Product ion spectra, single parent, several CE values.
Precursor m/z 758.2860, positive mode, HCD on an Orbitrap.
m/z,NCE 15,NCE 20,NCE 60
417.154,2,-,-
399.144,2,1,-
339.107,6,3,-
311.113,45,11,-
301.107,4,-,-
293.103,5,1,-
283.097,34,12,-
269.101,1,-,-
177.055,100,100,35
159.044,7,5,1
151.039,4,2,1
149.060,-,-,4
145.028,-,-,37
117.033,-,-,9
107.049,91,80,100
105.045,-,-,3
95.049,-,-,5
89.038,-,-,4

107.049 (C7H7O+) becomes the base peak at high energy, while 177.055 (C10H9O3+) holds that role at low energy.
{"adduct": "[M+NH4]+", "fragments": "311.113 C15H19O7+; 177.055 C10H9O3+; 145.028 C9H5O2+; 107.049 C7H7O+", "formula": "C34H44O18", "class": "Organic oxygen compounds > Organooxygen compounds > Carbohydrates and carbohydrate conjugates", "smiles": "COc1cc(C=CC(=O)OC(C)(C)C(OC2OC(CO)C(O)C(O)C2O)C(=O)OCc2ccc(OC3OC(CO)C(O)C(O)C3O)cc2)ccc1O"}
